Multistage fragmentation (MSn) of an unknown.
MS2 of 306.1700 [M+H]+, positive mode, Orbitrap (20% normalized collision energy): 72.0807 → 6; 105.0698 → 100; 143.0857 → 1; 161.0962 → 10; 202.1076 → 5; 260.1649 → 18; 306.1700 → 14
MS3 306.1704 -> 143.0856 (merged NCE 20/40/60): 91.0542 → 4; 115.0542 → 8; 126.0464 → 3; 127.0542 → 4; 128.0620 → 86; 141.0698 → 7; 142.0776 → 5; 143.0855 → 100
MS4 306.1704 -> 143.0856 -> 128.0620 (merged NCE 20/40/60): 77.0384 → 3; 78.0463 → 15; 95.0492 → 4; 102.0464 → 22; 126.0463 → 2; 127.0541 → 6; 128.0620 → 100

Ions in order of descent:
C17H24NO4+ -(C6H13NO4)-> C11H11+ -(CH3)-> C10H8+
- Molecular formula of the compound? C17H23NO4
- Inferred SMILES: CCCN(Cc1ccc(C)cc1)C(=O)C1CCC(C(=O)O)O1
